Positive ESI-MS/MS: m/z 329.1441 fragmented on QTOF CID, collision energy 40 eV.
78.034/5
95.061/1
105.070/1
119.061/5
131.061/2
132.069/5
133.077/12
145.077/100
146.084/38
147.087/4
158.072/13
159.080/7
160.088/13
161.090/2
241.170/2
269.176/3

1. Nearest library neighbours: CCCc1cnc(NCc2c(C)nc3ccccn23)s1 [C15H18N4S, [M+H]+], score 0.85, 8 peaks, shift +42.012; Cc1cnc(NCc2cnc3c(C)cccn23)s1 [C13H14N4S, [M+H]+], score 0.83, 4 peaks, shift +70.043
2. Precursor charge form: [M+H]+
3. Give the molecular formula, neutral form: C17H20N4OS
4. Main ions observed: 145.077 C9H9N2+, 133.077 C8H9N2+, 132.069 C8H8N2+, 119.061 C7H7N2+
5. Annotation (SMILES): Cc1nc2ccccn2c1CSc1nnc(C2CCCCC2)o1
6. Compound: 2-cyclohexyl-5-[({2-methylimidazo[1,2-a]pyridin-3-yl}methyl)sulfanyl]-1,3,4-oxadiazole
